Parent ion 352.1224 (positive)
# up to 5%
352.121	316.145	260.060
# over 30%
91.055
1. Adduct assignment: [M+H]+
2. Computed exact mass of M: 351.1138
3. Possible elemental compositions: C20H18ClN3O (+3.7 ppm), C14H19F2NO7 (+6.2 ppm), C18H22FNOS2 (+6.9 ppm); 75 CHNOPSFCl formulas within 10 ppm
4. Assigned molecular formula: C20H18ClN3O
5. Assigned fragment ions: 91.055 C7H7+
6. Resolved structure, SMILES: O=c1c(Cl)c(N2CCc3ccccc3C2)cnn1Cc1ccccc1
7. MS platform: Bruker timsTOF Pro 2
8. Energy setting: 40 eV
